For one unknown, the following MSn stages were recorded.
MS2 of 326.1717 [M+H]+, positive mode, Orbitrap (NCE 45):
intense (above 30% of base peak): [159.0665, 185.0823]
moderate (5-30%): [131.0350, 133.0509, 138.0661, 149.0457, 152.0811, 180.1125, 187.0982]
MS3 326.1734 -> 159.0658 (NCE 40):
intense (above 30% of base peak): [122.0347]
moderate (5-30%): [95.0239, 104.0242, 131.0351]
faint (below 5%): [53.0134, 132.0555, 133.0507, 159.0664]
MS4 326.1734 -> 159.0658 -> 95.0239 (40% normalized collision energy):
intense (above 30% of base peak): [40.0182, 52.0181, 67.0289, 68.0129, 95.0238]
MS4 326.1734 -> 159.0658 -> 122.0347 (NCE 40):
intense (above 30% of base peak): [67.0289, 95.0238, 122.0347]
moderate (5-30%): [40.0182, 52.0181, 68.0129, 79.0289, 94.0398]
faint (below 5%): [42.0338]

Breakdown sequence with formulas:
C16H20N7O+ -(C8H13N3O)-> C8H7N4+
1. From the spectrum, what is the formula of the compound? C16H19N7O
2. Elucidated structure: Cn1nc(C2CCN(c3nccc(C#N)n3)CC2)n(C2CC2)c1=O
3. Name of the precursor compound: 2-[4-(4-cyclopropyl-1-methyl-5-oxo-4,5-dihydro-1H-1,2,4-triazol-3-yl)piperidin-1-yl]pyrimidine-4-carbonitrile
